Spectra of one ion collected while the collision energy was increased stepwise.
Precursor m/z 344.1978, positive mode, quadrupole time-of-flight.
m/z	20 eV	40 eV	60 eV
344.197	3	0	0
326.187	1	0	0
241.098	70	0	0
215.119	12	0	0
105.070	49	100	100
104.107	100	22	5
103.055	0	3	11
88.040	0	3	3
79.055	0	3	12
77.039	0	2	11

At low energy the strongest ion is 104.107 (C5H14NO+), but at high energy 105.070 (C8H9+) outgrows it.
{"adduct": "[M+H]+", "formula": "C19H25N3O3", "smiles": "Cc1ccc(Cn2cccc(NC(=O)N(CCO)C(C)C)c2=O)cc1"}
